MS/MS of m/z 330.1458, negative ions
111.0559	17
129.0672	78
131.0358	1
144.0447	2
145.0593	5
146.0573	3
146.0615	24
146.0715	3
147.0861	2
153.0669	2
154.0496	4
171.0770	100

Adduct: [M-H]-
Candidate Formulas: C17H21N3O4 (-0.4 ppm), C10H21N9O2S (-2.5 ppm), C20H23ClFN (+8.4 ppm), C10H21ClF3N7 (+9.6 ppm); 45 CHNOPSFCl formulas within 10 ppm
Formula: C17H21N3O4
Rdbe: 9
Smiles: CC(=O)N1CC(O)CC1C(=O)NCCc1nc2c(C)cccc2o1
Instrument: Bruker timsTOF Pro 2
Collision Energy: 20/40/60 eV combined
Ccs: 183.9
